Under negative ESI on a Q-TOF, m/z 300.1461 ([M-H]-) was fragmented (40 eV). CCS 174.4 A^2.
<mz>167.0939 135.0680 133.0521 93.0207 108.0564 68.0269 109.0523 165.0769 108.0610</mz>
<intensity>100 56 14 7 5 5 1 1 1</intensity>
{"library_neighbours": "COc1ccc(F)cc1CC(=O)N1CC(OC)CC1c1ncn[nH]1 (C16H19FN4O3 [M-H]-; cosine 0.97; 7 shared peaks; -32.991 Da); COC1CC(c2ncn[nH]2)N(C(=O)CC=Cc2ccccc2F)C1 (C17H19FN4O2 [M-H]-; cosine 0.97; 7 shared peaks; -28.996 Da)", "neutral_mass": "301.1539", "formula": "C15H19N5O2", "fragments": "167.0939 C7H11N4O-; 135.0680 C6H7N4-; 133.0521 C6H5N4-", "smiles": "COC1CC(c2ncn[nH]2)N(C(=O)Cc2ccc(C)nc2)C1", "name": "1-[(2S,4R)-4-methoxy-2-(1H-1,2,4-triazol-5-yl)pyrrolidin-1-yl]-2-(6-methylpyridin-3-yl)ethan-1-one"}
